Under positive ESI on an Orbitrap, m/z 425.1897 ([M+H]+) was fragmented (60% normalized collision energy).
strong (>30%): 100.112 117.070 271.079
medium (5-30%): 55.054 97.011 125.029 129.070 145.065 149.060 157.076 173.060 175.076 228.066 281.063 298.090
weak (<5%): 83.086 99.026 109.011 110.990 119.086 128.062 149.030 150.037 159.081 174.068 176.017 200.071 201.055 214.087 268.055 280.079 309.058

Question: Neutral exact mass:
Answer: 424.1821
Question: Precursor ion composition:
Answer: C24H29N2O3S+
Question: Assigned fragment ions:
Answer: 298.090 C17H16NO2S+, 228.066 C13H10NO3+, 145.065 C10H9O+, 129.070 C10H9+, 117.070 C9H9+, 100.112 C6H14N+, 97.011 C5H5S+, 55.054 C4H7+
Question: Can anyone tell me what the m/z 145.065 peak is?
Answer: C10H9O+
Question: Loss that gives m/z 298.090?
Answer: C7H13NO
Question: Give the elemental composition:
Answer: C24H28N2O3S
Question: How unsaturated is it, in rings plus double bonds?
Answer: 12
Question: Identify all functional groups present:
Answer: amide, tertiary amine, benzene ring, thiophene
Question: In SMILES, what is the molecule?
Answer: Cc1cc(C)c2c(=O)cc(C(=O)NCC(c3cccs3)N3CCCCCC3)oc2c1
